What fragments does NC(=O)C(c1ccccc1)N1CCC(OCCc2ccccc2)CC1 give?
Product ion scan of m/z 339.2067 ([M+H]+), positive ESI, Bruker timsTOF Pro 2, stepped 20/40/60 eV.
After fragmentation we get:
strong, 30-100%:
106.066 [C7H8N+]	217.134 [C13H17N2O+]	294.187 [C20H24NO+]	339.207 [C21H27N2O2+]
medium, 5-30%:
79.055 [C6H7+]	91.055 [C7H7+]	105.071 [C8H9+]	134.061 [C8H8NO+]	160.113 [C11H14N+]	172.113 [C12H14N+]
weak, 0-5%:
77.040 [C6H5+]	84.082 [C5H10N+]	131.086 [C10H11+]
CCS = 179.0
